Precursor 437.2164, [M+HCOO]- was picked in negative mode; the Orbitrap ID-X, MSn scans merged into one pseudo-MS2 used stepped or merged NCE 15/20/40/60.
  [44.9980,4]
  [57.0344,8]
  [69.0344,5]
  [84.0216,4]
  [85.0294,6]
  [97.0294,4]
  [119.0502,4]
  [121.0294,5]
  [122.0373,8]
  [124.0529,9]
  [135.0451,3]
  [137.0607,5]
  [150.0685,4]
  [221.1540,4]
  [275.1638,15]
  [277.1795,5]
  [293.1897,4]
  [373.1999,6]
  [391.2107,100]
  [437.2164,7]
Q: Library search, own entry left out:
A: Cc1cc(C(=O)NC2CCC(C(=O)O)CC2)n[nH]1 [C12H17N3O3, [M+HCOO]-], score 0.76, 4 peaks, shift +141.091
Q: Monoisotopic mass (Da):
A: 392.2199
Q: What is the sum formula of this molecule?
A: C22H32O6
Q: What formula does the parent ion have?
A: C23H33O8-
Q: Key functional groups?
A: carboxylic acid; alcohol; epoxide
Q: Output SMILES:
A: C=C1C(O)C(O)C2(CC3C(C)=CCC4C(C)(C(=O)O)CCCC34C)OC2C1O
Q: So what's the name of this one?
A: Epoxyphomalin C
